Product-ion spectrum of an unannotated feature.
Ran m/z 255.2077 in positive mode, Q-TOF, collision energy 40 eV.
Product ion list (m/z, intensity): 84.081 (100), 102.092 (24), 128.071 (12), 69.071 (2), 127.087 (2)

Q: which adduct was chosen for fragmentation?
[M+H]+
Best-fit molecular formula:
C14H26N2O2
In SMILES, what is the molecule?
CC(C)(C)C1CC(NC(=O)N2CCC(O)CC2)C1
